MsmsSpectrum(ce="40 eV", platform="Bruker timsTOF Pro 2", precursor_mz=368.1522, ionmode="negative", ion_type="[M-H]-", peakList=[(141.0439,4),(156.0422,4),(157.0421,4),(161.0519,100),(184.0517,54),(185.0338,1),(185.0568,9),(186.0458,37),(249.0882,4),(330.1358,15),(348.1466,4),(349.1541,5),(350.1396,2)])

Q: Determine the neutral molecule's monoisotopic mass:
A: 369.1601
Q: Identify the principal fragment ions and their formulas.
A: 186.0458 C10H5FN3-, 184.0517 C10H6N3O-, 161.0519 C9H6FN2-
Q: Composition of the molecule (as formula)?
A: C19H20FN5O2
Q: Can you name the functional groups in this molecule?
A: amide, alcohol, benzene ring, pyrazole, aryl fluoride
Q: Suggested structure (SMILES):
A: O=C(NC1CC(Cn2cccn2)CC1O)c1c[nH]nc1-c1ccccc1F
